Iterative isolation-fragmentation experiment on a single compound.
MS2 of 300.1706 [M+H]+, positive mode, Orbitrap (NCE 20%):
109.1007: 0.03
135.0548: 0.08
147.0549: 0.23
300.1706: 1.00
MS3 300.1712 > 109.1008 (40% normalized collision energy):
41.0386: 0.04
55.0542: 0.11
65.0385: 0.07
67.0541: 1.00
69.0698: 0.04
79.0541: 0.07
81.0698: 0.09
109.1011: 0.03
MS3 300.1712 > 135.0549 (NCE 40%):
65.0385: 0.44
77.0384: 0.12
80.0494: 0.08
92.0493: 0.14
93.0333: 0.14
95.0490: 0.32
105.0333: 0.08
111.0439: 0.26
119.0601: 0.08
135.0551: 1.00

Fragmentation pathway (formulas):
C17H22N3O2+ -(C9H9N3O2)-> C8H13+
C17H22N3O2+ -(C10H15NO)-> C7H7N2O+
Elemental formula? C17H21N3O2
Enter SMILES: CC1(C(=O)NCc2ccc3oc(N)nc3c2)CC2CCC1C2
